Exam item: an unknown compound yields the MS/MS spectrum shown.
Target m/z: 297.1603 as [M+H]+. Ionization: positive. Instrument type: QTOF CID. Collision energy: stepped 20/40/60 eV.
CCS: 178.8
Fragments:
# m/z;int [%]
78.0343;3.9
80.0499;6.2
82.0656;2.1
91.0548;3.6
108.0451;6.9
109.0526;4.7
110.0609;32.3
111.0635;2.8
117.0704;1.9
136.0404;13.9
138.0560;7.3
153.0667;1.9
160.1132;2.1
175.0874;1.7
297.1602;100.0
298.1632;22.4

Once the [M+H]+ adduct is accounted for, M = 297.1603 - 1.0073 = 296.1530 Da.
Formula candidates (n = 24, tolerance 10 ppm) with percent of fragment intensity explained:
C18H20N2O2 +1.8 ppm, 78%
C15H21FN2O3 -2.0 ppm, 78%
C15H24N2O2S -9.5 ppm, 78%
Tie-break: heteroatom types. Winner C18H20N2O2 (+1.8 ppm, RDBE 10); runner-up C15H21FN2O3 needs more element kinds.
Formulas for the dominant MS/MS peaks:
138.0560 C7H8NO2+, loss of C11H13N
136.0404 C7H6NO2+, loss of C11H15N
110.0609 C6H8NO+, loss of C12H13NO
109.0526 C6H7NO+, loss of C12H14NO
108.0451 C6H6NO+, loss of C12H15NO
80.0499 C5H6N+, loss of C13H15NO2
78.0343 C5H4N+, loss of C13H17NO2
Give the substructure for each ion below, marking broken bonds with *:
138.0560 *C(=O)c1ccn(C)c(=O)c1
136.0404 *C(=O)c1ccn(C)c(=O)c1
110.0609 *c1ccn(C)c(=O)c1
109.0526 *c1ccn(C)c(=O)c1
The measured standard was 1-methyl-4-(4-phenylpiperidine-1-carbonyl)-1,2-dihydropyridin-2-one (C18H20N2O2), SMILES Cn1ccc(C(=O)N2CCC(c3ccccc3)CC2)cc1=O.
